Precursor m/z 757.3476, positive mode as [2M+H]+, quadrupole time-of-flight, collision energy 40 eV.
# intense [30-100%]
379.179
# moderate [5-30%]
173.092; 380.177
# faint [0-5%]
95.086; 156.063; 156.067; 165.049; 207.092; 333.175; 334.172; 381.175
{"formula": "C20H27ClN2O3", "rdbe": "8", "groups": "carboxylic acid; amide; secondary amine; benzene ring; piperidine; aryl chloride", "smiles": "N1CC(C(=O)NC(c2cccc(Cl)c2)C2CCCCC2)CCC1C(=O)O"}
